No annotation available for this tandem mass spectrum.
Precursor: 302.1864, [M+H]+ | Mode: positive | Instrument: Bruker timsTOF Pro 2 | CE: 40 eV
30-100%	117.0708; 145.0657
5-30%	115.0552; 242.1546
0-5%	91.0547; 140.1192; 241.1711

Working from [M+H]+: M = 302.1864 - 1.0073 = 301.1791 Da.
10 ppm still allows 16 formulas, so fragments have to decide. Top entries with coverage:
C8H25FN7O2P 0.0 ppm, 96%
C17H23N3O2 +0.3 ppm, 100%
C12H24ClN7 +3.2 ppm, 63%
C13H19N9 +9.2 ppm, 93%
Most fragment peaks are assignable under C17H23N3O2, so it is kept (+0.3 ppm, RDBE 8).
Breaking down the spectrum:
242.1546 C16H20NO+, loss of CH4N2O
145.0657 C10H9O+, loss of C7H15N3O
140.1192 C7H14N3+, loss of C10H10O2
117.0708 C9H9+, loss of C8H15N3O2
115.0552 C9H7+, loss of C8H17N3O2
91.0547 C7H7+, loss of C10H17N3O2; benzyl/tropylium
Bond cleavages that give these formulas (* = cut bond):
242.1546 *CC1CCCCN1C(=O)c1cccc2c1CCC2
145.0657 *C(=O)c1cccc2c1CCC2
117.0708 *c1cccc2c1CCC2
115.0552 *c1cccc2c1CCC2
Here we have {[1-(2,3-dihydro-1H-indene-4-carbonyl)piperidin-2-yl]methyl}urea, C17H23N3O2, whose SMILES is NC(=O)NCC1CCCCN1C(=O)c1cccc2c1CCC2.
Configuration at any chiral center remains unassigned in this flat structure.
